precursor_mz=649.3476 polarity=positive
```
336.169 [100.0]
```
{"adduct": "[2M+Na]+", "formula": "C18H23N3O2", "instrument": "Bruker timsTOF Pro 2", "collision_energy": "40 eV", "ccs": "262.9"}
